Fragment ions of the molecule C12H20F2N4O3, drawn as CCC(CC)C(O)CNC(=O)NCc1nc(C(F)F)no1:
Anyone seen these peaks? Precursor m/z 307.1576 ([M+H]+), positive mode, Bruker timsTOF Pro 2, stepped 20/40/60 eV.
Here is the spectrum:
{"peak_list": [[150.048, 100], [205.054, 20], [289.148, 20], [114.128, 18], [121.021, 13], [176.027, 13], [140.108, 11], [97.102, 10], [193.054, 6], [132.139, 4], [307.159, 3]]}
